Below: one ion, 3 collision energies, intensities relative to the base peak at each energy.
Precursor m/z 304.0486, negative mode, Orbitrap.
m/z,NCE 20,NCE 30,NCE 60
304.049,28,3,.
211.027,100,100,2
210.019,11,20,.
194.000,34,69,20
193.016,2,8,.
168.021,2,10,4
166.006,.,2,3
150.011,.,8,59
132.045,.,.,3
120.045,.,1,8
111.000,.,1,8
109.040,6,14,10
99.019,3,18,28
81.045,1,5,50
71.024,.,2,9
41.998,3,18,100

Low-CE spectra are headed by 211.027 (C9H8ClN2O2-); high-CE spectra are headed by 41.998 (CNO-).
{"adduct": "[M-H]-", "fragments": "211.027 C9H8ClN2O2-, 194.000 C9H5ClNO2-, 109.040 C5H5N2O-, 99.019 C3H3N2O2-, 81.045 C4H5N2-, 41.998 CNO-", "formula": "C14H12ClN3O3", "smiles": "O=C(CNC(=O)c1ccc(Cl)cc1)NN=Cc1ccoc1"}
